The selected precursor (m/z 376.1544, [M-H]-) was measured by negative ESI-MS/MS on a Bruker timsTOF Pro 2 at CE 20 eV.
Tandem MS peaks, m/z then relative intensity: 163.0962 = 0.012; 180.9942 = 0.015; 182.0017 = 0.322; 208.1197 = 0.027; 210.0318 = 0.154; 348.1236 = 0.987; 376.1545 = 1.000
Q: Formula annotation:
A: C18H24ClN5O2
Q: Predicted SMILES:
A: CCOc1cc(Cl)ccc1CNC(=O)N1CCC(c2nncn2C)CC1
Q: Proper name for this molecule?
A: N-[(4-chloro-2-ethoxyphenyl)methyl]-4-(4-methyl-4H-1,2,4-triazol-3-yl)piperidine-1-carboxamide
